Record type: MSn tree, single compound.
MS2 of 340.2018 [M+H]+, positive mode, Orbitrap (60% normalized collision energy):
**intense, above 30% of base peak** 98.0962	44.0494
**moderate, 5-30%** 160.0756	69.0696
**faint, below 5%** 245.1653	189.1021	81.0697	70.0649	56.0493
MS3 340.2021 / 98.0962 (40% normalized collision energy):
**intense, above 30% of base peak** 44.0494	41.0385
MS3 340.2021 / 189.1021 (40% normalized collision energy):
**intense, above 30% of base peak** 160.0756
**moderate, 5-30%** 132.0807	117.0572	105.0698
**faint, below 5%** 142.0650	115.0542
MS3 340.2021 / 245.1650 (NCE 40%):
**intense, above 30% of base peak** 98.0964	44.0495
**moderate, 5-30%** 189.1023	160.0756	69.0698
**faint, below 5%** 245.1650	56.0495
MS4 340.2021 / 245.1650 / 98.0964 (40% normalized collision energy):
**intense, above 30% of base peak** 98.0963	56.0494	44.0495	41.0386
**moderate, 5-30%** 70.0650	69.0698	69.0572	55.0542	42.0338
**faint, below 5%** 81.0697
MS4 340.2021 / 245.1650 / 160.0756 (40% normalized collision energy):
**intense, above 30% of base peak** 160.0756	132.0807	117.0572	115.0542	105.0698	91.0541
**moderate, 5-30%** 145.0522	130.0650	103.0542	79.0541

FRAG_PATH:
C20H26N3O2+, minus C14H14N2O2 gives C6H12N+
C20H26N3O2+, minus C9H13NO gives C11H13N2O+
C20H26N3O2+, minus C5H5NO gives C15H21N2O+, minus C9H9NO gives C6H12N+
C20H26N3O2+, minus C5H5NO gives C15H21N2O+, minus C5H11N gives C10H10NO+
{"formula": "C20H25N3O2", "smiles": "Cc1cc(C)cc(NC(=O)N2CCCC(COc3ccncc3)C2)c1"}
